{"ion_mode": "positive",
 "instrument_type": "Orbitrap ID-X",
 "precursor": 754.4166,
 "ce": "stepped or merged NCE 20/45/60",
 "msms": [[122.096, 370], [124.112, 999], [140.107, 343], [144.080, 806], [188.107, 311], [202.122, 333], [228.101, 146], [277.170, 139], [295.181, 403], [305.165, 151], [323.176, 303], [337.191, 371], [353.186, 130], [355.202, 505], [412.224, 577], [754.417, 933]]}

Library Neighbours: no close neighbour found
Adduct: [M+H]+
Formula: C43H55N5O7
Np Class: Alkaloids; Tryptophan alkaloids; Aspidosperma-Iboga hybrid type (Vinca alkaloids)
Smiles: CCC1(O)CC2CN(CCc3c([nH]c4ccccc34)C(C(=O)OC)(c3cc4c(cc3OC)N(C)C3C(O)(C(N)=O)C(O)C5(CC)C=CCN6CCC43C65)C2)C1
Name: Desacetylvinblastine amide
Reported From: Catharanthus roseus
